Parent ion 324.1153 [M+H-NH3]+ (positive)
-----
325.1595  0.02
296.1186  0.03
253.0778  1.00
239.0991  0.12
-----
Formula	C18H17FN4O2
Groups	amide; aniline nitrogen; nitrile; benzene ring; aryl fluoride
Smiles	CN(CC(N)=O)C(=O)c1cccc(NCc2ccc(F)c(C#N)c2)c1
Instrument	Bruker timsTOF Pro 2
Collision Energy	20 eV
Ccs	175.7
